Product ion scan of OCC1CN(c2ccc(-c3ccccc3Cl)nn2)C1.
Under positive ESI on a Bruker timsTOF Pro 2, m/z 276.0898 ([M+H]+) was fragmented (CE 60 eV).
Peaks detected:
75.023 22 C6H3+
77.039 17 C6H5+
111.000 100 C6H4Cl+
137.003 10
138.011 12
155.061 18
182.070 11 C11H8N3+
189.021 35 C10H6ClN2+
